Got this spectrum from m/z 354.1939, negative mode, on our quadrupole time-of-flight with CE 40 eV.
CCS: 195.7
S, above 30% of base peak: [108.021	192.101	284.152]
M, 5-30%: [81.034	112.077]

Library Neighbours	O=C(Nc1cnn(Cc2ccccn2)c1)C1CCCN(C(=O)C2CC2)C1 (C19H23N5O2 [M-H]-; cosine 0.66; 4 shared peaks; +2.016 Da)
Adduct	[M-H]-
Candidate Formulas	C19H25N5O2 (+1.0 ppm), C15H30FNO7 (+1.5 ppm), C16H29ClF3N3 (+2.7 ppm), C15H31ClFN3O3 (-7.4 ppm); 33 CHNOPSFCl formulas within 10 ppm
Formula	C19H25N5O2
Rdbe	10
Smiles	CCCC(=O)N1CCCC(C(=O)Nc2cnn(Cc3ccccn3)c2)C1
